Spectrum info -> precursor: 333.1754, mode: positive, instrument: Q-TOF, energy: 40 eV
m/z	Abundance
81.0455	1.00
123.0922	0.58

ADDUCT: [M+H]+
NEUTRAL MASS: 332.1671
FORMULA: C17H24N4OS
FRAGMENTS: 123.0922 C7H11N2+, 81.0455 C4H5N2+
RDBE: 8
SMILES: C(c1cnn(C(C)C)c1)N1CCCN(C(=O)c2ccsc2)CC1
